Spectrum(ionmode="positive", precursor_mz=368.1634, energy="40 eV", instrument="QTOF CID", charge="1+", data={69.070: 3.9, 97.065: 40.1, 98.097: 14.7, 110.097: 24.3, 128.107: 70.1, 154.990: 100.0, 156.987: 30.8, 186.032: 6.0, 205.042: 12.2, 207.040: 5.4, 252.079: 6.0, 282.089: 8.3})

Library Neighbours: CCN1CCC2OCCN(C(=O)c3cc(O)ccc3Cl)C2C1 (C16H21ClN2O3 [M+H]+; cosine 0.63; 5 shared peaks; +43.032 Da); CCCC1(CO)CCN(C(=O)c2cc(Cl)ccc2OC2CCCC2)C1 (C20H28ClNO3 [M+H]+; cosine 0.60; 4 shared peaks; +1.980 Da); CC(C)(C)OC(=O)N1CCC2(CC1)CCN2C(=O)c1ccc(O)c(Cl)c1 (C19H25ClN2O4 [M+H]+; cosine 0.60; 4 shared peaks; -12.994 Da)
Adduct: [M+H]+
Formula: C19H26ClNO4
Fragments: 154.990 C7H4ClO2+, 128.107 C7H14NO+, 110.097 C7H12N+, 98.097 C6H12N+, 97.065 C6H9O+
Rdbe: 7
Smiles: CN(CC1(O)CCOCC1)C(=O)c1cc(Cl)ccc1OC1CCCC1
